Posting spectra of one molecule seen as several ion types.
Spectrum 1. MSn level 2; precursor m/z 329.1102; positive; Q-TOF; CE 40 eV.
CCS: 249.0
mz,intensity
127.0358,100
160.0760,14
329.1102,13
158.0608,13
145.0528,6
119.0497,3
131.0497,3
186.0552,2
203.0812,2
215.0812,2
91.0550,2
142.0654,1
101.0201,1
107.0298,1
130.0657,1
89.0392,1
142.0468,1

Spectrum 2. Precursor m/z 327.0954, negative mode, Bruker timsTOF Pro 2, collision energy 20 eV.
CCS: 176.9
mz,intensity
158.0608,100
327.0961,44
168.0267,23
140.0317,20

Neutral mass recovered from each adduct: 328.1029 from 329.1102 as [M+H]+; 328.1027 from 327.0954 as [M-H]-.
Formula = C18H14F2N2O2
Fragments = from the [M-H]- precursor, 168.0267 C8H4F2NO-, 158.0608 C10H8NO-, 140.0317 C7H4F2N-
Smiles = Cn1c(C(=O)NCc2ccc(F)c(F)c2)cc2ccccc2c1=O
Name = N-[(3,4-difluorophenyl)methyl]-2-methyl-1-oxo-1,2-dihydroisoquinoline-3-carboxamide
